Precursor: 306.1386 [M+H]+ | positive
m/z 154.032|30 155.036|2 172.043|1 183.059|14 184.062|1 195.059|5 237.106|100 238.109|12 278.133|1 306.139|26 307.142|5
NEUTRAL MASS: 305.1310
FORMULA: C14H19N5OS
NAME: 1-[2-(propan-2-yl)-1,3-thiazole-4-carbonyl]-4-(1H-1,2,3-triazol-1-yl)piperidine
SMILES: CC(C)c1nc(C(=O)N2CCC(n3ccnn3)CC2)cs1
INSTRUMENT: Bruker timsTOF Pro 2
COLLISION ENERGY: 20 eV
CCS: 165.7
